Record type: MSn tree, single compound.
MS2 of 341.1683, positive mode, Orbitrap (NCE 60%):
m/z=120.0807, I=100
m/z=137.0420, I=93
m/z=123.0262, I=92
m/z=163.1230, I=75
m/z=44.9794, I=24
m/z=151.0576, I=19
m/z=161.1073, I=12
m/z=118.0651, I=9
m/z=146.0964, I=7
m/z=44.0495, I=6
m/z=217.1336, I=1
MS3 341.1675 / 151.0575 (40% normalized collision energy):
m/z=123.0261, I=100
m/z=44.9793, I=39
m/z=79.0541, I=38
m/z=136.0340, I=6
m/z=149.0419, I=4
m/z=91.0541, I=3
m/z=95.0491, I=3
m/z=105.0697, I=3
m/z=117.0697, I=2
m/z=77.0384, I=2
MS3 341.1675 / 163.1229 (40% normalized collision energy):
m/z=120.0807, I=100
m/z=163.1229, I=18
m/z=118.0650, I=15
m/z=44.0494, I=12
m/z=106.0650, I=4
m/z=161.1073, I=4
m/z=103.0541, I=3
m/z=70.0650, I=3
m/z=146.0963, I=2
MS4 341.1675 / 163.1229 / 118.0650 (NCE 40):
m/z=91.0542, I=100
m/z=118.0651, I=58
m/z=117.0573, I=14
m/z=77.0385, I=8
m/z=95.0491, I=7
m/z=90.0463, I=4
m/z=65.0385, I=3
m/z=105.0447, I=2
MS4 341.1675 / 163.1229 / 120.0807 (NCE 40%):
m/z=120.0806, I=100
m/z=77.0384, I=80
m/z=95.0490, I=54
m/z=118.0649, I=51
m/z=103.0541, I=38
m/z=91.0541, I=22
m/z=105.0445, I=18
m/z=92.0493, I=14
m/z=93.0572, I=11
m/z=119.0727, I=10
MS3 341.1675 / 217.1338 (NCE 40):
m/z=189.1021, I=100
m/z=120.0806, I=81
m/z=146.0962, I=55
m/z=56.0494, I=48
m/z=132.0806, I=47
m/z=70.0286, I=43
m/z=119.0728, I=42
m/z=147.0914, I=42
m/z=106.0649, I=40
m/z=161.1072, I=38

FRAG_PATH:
C20H25N2OS+, minus C11H14N2O gives C9H11S+
C20H25N2OS+, minus C10H10OS gives C10H15N2+, minus C2H7N gives C8H8N+
C20H25N2OS+, minus C10H10OS gives C10H15N2+, minus C2H5N gives C8H10N+
C20H25N2OS+, minus C7H8S gives C13H17N2O+
1. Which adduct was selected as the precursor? [M+H]+
2. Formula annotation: C20H24N2OS
3. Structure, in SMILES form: c1ccccc1N1CCN(C(=O)CCSc2ccc(C)cc2)CC1
